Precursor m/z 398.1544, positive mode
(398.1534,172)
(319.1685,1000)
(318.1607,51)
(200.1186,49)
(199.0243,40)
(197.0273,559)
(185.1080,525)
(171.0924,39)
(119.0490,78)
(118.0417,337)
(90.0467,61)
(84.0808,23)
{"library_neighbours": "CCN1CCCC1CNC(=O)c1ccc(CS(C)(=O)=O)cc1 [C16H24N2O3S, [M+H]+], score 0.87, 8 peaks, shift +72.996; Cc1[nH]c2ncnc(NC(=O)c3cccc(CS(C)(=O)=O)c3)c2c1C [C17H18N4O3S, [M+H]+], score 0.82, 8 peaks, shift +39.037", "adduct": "[M+H]+", "neutral_mass": "397.1460", "candidate_formulas": "C17H26ClF2NO5 (+0.9 ppm), C12H24ClN7O6 (-1.3 ppm), C21H23N3O3S (+2.8 ppm), C14H23F3N5O3P (-4.9 ppm); 120 CHNOPSFCl formulas within 10 ppm", "formula": "C21H23N3O3S", "smiles": "CS(=O)(=O)Cc1cccc(C(=O)N2CCCC(c3nc4ccccc4[nH]3)C2)c1", "instrument": "Bruker timsTOF Pro 2", "collision_energy": "40 eV", "ccs": "192.5"}
